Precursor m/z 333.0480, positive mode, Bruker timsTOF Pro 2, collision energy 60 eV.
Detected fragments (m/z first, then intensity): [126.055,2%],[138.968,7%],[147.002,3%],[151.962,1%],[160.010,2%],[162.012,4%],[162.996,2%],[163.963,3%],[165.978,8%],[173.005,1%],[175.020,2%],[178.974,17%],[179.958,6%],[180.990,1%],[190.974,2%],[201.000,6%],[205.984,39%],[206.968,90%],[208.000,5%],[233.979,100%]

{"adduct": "[M+H]+", "precursor_ion": "C14H13N4O2S2+", "fragments": "233.979 C9H4N3OS2+; 208.000 C8H6N3S2+; 205.984 C8H4N3S2+", "formula": "C14H12N4O2S2", "rdbe": "11", "groups": "amide, benzene ring, thiazole", "smiles": "c1cc2scnc2c2sc(NC(=O)C3(C(=O)NC)CC3)nc12"}
